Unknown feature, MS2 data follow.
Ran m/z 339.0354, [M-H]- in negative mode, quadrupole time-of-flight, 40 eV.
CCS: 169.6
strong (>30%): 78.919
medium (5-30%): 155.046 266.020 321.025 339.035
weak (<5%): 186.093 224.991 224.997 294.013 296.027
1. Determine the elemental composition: C14H17BrN2O3
2. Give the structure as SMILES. CCc1ccc(Br)cc1C(=O)NC1(C(N)=O)CCOC1
